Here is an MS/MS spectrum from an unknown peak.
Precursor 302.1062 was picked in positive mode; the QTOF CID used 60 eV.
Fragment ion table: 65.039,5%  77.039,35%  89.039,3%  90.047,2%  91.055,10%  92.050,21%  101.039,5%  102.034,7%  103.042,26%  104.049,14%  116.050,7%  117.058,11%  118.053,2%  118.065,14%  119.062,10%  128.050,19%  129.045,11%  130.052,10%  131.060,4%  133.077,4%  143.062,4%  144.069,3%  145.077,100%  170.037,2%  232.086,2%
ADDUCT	[M+H]+
FORMULA	C16H16ClN3O
SMILES	Cn1c(CNc2cc(CO)ccc2Cl)nc2ccccc21
